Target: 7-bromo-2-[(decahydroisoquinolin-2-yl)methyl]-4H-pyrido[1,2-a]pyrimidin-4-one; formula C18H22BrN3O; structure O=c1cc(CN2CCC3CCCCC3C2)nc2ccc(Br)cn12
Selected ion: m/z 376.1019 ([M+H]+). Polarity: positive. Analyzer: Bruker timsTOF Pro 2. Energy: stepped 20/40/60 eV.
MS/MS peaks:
minor (<5%): 131.0609 [C8H7N2+], 138.1278 [C9H16N+] | intermediate (5-30%): 109.1015 [C8H13+], 140.1439 [C9H18N+], 152.1441 [C10H18N+], 176.1441, 208.9715 [C8H6BrN2+], 210.9872 [C8H8BrN2+], 240.9801, 264.0138 [C11H11BrN3+] | dominant (>30%): 236.9665 [C9H6BrN2O+], 376.1030 [C18H23BrN3O+]
